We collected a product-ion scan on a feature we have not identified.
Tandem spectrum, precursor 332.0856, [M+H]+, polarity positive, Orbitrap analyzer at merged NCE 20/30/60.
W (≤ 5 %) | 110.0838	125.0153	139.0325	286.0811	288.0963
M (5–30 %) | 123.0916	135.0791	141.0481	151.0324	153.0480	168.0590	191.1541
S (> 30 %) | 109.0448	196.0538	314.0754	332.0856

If [M+H]+ is correct, the neutral compound is 332.0856 - 1.0073 = 331.0783 Da.
With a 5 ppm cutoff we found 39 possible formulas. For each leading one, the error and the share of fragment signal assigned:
C11H15ClFN7S +0.3 ppm, 78%
C15H16ClF2NO3 -1.1 ppm, 88%
C16H14FN3O2S -2.3 ppm, 97%
C10H13F4N3O5 -2.4 ppm, 82%
Record: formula C16H14FN3O2S; mass accuracy -2.3 ppm; RDBE 11; chosen by fragment support.
Taking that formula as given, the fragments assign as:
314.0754 C16H13FN3OS+, loss of water (H2O)
288.0963 C15H15FN3S+, loss of CO2
286.0811 C15H13FN3S+, loss of CH2O2
196.0538 C8H10N3OS+, loss of C8H5FO
168.0590 C7H10N3S+, loss of C9H5FO2
153.0480 C7H9N2S+, loss of C9H6FNO2
151.0324 C7H7N2S+, loss of C9H8FNO2
139.0325 C6H7N2S+, loss of C10H8FNO2
109.0448 C7H6F+, loss of C9H9N3O2S; fluorobenzyl
Rough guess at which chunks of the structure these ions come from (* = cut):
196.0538 *Nc1c(C)nc2scc(C)n2c1=O
109.0448 *Cc1ccc(F)cc1
In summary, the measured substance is Cc1nc2scc(C)n2c(=O)c1NC(=O)Cc1ccc(F)cc1, of composition C16H14FN3O2S.
